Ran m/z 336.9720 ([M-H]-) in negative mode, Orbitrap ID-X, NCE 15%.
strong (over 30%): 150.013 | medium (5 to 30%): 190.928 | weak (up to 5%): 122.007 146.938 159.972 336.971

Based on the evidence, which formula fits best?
C13H8Cl2N4OS
Enter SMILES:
O=C(Nc1ccc(Cl)c(Cl)c1)Nc1ccc2nnsc2c1
Putative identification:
BTdCPU
